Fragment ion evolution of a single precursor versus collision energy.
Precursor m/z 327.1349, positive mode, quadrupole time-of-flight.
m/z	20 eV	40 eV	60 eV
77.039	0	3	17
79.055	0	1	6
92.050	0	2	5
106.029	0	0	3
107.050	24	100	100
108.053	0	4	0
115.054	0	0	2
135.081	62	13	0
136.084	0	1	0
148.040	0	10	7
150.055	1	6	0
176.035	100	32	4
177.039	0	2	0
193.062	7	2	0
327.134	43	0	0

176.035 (C9H6NO3+) dominates at low energy and 107.050 (C7H7O+) at high energy.
{"adduct": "[M+H]+", "fragments": "176.035 C9H6NO3+, 135.081 C9H11O+, 107.050 C7H7O+, 77.039 C6H5+", "formula": "C18H18N2O4", "smiles": "CC(Cc1ccc(O)cc1)NC(=O)c1ccc2c(c1)OCC(=O)N2"}
